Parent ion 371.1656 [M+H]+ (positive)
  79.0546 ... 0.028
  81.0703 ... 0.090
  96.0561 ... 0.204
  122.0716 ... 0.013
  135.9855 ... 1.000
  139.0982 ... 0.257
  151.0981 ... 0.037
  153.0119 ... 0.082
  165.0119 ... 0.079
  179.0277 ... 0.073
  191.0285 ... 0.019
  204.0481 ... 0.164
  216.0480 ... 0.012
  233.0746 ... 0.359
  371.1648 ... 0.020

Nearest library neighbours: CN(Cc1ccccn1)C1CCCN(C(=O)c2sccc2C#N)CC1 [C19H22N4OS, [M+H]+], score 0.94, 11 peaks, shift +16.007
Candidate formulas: C10H24ClFN10S (+1.2 ppm), C18H22N6OS (+2.0 ppm), C15H20F6N4 (-2.4 ppm), C10H23F5N6OS (+2.4 ppm); 83 CHNOPSFCl formulas within 10 ppm
Formula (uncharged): C18H22N6OS
Formula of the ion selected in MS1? C18H23N6OS+
Any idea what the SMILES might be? CN(Cc1nccc(N)n1)C1CCCN(C(=O)c2sccc2C#N)CC1
Instrument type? Bruker timsTOF Pro 2
CE: 40 eV
Collision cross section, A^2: 182.1
